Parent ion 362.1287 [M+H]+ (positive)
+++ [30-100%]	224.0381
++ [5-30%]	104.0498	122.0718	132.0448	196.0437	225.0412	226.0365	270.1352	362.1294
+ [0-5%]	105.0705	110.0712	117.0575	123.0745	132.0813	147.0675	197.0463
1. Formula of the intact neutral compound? C16H19N5O3S
2. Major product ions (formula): 224.0381 C10H10NO3S+, 196.0437 C9H10NO2S+, 122.0718 C6H8N3+
3. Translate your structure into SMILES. O=C(NCc1nnc2n1CCC2)c1cccc(N2CCCS2(=O)=O)c1
4. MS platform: Bruker timsTOF Pro 2
5. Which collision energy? 40 eV
6. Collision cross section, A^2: 186.8
